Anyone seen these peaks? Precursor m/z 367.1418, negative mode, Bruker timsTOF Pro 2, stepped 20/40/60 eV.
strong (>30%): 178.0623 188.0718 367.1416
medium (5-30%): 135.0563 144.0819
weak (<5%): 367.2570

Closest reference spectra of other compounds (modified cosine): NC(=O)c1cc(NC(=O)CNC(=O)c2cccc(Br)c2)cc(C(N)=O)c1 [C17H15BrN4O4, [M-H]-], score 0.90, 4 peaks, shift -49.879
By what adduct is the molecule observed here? [M-H]-
Give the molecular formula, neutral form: C19H20N4O4
Which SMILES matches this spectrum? Cc1cc(C)cc(C(=O)NCC(=O)Nc2cc(C(N)=O)cc(C(N)=O)c2)c1
